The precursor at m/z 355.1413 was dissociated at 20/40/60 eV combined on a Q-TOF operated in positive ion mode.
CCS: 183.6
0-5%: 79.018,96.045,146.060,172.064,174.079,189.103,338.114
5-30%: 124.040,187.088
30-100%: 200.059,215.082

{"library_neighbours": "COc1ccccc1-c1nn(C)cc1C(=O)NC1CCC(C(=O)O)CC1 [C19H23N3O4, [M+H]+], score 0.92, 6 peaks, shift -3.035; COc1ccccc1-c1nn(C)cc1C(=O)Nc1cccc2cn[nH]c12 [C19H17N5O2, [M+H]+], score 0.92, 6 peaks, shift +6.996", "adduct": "[M+H]+", "formula": "C18H18N4O4", "fragments": "215.082 C12H11N2O2+, 200.059 C11H8N2O2+, 187.088 C11H11N2O+, 172.064 C10H8N2O+, 124.040 C6H6NO2+", "smiles": "COc1ccccc1-c1nn(C)cc1C(=O)NCc1ccc(C(N)=O)o1", "name": "N-[(5-carbamoylfuran-2-yl)methyl]-3-(2-methoxyphenyl)-1-methyl-1H-pyrazole-4-carboxamide"}
